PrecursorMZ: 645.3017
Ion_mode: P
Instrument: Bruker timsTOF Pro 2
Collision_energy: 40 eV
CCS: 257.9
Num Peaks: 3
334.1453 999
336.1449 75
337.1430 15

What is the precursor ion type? [2M+Na]+. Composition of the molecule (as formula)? C16H25NO3S. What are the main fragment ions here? 334.1453 C16H25NNaO3S+.
